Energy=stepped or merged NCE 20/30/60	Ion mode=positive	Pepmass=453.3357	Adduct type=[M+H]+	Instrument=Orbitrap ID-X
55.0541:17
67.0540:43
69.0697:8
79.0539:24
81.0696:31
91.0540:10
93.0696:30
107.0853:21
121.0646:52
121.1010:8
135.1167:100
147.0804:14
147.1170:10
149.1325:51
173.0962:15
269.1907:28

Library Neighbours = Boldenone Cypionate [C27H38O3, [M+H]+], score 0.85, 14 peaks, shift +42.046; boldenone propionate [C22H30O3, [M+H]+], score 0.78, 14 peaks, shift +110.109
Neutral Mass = 452.3290
Formula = C30H44O3
Rdbe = 9
Class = Steroids and steroid derivatives / Steroid esters
Name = Boldenone undecylenate
Smiles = C=CCCCCCCCCC(=O)OC1CCC2C3CCC4=CC(=O)C=CC4(C)C3CCC12C
